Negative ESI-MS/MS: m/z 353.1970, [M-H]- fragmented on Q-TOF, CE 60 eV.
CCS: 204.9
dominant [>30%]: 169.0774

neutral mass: 354.2056
candidate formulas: C13H31N4O5P (+3.0 ppm), C20H26N4O2 (-3.7 ppm), C16H22N10 (+3.9 ppm), C12H27FN6O5 (+4.5 ppm); 36 CHNOPSFCl formulas within 10 ppm
formula: C20H26N4O2
fragments: 169.0774 C11H9N2-
smiles: Cc1nc(-c2ccccc2)ncc1C(=O)NCC(C)(C)N1CCOCC1
